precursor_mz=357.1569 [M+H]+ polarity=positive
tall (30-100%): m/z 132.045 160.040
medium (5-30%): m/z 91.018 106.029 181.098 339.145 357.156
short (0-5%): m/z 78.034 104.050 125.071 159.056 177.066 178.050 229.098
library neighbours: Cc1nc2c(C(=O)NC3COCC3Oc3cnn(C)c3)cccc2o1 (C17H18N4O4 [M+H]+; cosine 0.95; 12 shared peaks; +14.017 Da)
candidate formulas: C18H20N4O4 (+3.3 ppm), C15H24ClF3N2O2 (+5.0 ppm), C10H24N6O6S (+5.1 ppm), C12H25ClN4O6 (+9.4 ppm); 70 CHNOPSFCl formulas within 10 ppm
formula: C18H20N4O4
fragments: 181.098 C9H13N2O2+, 160.040 C9H6NO2+, 132.045 C8H6NO+
rdbe: 11
groups: amide; benzene ring; pyrazole
smiles: CCn1cc(OC2COCC2NC(=O)c2cccc3oc(C)nc23)cn1
instrument: Bruker timsTOF Pro 2
collision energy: 20/40/60 eV combined
ccs: 178.4
